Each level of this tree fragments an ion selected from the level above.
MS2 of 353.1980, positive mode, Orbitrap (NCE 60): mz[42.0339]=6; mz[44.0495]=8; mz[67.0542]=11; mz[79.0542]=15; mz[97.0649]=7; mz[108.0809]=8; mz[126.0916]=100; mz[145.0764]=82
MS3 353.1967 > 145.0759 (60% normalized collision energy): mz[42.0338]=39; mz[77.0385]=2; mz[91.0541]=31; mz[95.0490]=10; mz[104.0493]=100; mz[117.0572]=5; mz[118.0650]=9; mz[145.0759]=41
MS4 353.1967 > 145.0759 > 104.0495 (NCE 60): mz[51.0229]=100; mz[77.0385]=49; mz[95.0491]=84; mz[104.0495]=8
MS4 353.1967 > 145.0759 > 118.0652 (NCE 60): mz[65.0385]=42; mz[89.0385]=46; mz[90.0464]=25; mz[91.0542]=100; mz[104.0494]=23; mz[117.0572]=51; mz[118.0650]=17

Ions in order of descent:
C20H25N4O2+ -(C11H16N2O2)-> C9H9N2+ -(C2H3N)-> C7H6N+
C20H25N4O2+ -(C11H16N2O2)-> C9H9N2+ -(CHN)-> C8H8N+
Q: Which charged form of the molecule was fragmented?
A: [M+H]+
Q: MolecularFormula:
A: C20H24N4O2
Q: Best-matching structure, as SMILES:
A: Cc1cc(CNC2CC(Cn3ccnc3-c3ccccc3)CC2O)no1
Q: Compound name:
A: rac-(1R,2R)-2-{[(5-methyl-1,2-oxazol-3-yl)methyl]amino}-4-[(2-phenyl-1H-imidazol-1-yl)methyl]cyclopentan-1-ol
